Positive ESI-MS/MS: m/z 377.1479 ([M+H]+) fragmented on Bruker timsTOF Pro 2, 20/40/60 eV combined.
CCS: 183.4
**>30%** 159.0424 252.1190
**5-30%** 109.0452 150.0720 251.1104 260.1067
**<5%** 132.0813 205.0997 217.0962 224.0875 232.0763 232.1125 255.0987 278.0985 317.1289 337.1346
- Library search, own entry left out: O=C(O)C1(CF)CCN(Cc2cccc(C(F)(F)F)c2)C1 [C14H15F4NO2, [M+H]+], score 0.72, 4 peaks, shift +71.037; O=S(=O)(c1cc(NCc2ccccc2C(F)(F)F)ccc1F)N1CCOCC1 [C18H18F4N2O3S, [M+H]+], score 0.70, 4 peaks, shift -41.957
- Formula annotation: C20H19F3N2O2
- Top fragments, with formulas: 159.0424 C8H6F3+, 132.0813 C9H10N+, 109.0452 C7H6F+
- Anyone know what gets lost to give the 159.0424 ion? C12H14N2O2
- 2D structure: CN(Cc1ccccc1C(F)(F)F)C(=O)C(=O)Nc1ccc2c(c1)CCC2
